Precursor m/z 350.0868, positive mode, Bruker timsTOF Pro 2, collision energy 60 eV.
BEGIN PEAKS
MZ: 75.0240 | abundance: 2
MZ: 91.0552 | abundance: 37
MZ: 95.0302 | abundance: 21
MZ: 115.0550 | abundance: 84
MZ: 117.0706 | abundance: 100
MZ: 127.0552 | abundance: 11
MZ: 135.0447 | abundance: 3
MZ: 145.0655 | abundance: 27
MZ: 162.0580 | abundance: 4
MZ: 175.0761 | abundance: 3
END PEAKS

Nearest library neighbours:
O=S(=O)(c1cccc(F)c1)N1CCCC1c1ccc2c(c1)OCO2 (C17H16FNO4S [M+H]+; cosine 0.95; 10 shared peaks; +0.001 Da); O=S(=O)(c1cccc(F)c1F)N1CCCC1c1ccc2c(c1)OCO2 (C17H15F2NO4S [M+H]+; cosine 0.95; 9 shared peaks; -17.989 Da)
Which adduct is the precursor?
[M+H]+
Possible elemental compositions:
C12H11F4N5O3 (-0.8 ppm), C17H16FNO4S (+3.2 ppm), C14H20FNO4S2 (-6.5 ppm), C15H16ClN5OS (+8.9 ppm); 99 CHNOPSFCl formulas within 10 ppm
Neutral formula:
C17H16FNO4S
Top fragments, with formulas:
95.0302 C6H4F+
Candidate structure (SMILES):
O=S(=O)(c1ccc(F)cc1)N1CCCC1c1ccc2c(c1)OCO2
